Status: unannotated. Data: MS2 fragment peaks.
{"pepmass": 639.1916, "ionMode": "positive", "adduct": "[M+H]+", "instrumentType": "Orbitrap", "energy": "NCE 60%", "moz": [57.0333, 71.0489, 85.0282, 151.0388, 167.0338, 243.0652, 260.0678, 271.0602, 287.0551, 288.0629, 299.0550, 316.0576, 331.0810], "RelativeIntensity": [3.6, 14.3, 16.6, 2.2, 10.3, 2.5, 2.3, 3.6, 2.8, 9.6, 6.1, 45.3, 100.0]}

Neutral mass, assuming [M+H]+: 639.1916 - 1.0073 = 638.1843 Da.
543 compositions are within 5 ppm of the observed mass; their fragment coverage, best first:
C27H30N10O5S2 +0.2 ppm, 100%
C23H27FN10O11 -0.2 ppm, 100%
C29H34O16 -0.6 ppm, 100%
Tied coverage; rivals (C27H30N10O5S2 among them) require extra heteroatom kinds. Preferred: C29H34O16, -0.6 ppm, RDBE 13.
Major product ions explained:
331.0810 C17H15O7+, loss of C12H20O9
316.0576 C16H12O7+, loss of C13H23O9
299.0550 C16H11O6+, loss of C13H24O10
288.0629 C15H12O6+, loss of C14H23O10
271.0602 C15H11O5+, loss of C14H24O11
167.0338 C8H7O4+, loss of C21H28O12
85.0282 C4H5O2+, loss of C25H30O14
71.0489 C4H7O+, loss of C25H28O15
57.0333 C3H5O+, loss of C26H30O15
NPClassifier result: Shikimates and Phenylpropanoids / Flavonoids
Which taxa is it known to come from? Gynostemma pentaphyllum
Spectrum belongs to Ombuoside (C29H34O16); structure given as COc1cc(O)c2c(=O)c(OC3OC(COC4OC(C)C(O)C(O)C4O)C(O)C(O)C3O)c(-c3ccc(OC)c(O)c3)oc2c1.
